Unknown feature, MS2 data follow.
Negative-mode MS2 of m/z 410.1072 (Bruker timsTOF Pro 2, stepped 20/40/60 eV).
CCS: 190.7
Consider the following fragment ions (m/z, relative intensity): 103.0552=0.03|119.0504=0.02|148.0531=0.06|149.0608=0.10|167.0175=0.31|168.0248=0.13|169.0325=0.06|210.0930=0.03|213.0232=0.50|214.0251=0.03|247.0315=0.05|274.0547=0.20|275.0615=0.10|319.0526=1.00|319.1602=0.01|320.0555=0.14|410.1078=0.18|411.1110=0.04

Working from [M-H]-: M = 410.1072 + 1.0073 = 411.1145 Da.
Candidate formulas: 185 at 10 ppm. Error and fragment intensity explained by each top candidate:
C15H21N7O3S2 -0.6 ppm, 93%
C22H21NO5S +1.1 ppm, 97%
C14H17N7O8 +1.5 ppm, 93%
Formula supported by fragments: C22H21NO5S, +1.1 ppm, RDBE 13.
Here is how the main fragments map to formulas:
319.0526 C15H13NO5S-, loss of C7H7
275.0615 C14H13NO3S-, loss of C8H7O2
274.0547 C14H12NO3S-, loss of C8H8O2
247.0315 C12H9NO3S-, loss of C10H11O2
213.0232 C9H9O4S-, loss of C13H11NO
169.0325 C8H9O2S-, loss of C14H11NO3
167.0175 C8H7O2S-, loss of C14H13NO3
149.0608 C9H9O2-, loss of C13H11NO3S
148.0531 C9H8O2-, loss of C13H12NO3S
Top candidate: 3-(4-{[4-(benzyloxy)phenyl]sulfamoyl}phenyl)propanoic acid, C22H21NO5S, SMILES O=C(O)CCc1ccc(S(=O)(=O)Nc2ccc(OCc3ccccc3)cc2)cc1
